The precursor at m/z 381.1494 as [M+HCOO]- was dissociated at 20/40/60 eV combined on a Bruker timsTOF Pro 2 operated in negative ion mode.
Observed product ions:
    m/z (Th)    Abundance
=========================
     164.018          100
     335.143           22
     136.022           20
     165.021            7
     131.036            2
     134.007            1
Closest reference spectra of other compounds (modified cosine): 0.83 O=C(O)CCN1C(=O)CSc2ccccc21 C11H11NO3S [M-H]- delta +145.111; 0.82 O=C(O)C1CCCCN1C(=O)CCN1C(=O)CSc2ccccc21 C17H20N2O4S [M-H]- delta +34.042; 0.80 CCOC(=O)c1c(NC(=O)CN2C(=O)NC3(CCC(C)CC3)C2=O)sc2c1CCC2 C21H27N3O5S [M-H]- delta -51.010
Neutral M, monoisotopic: 336.1508
Candidate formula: C17H24N2O3S
Substructure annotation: amide; lactam; alcohol; thioether; benzene ring
What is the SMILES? CC(C)C(C)(O)CNC(=O)CCN1C(=O)CSc2ccccc21
